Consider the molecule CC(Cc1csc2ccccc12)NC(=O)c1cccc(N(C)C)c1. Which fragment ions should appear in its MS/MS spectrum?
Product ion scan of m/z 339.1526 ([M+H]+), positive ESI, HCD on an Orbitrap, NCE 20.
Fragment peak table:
large, 30-100%	339.152	148.076
medium, 5-30%	191.118	175.058	165.102
small, 0-5%	122.096
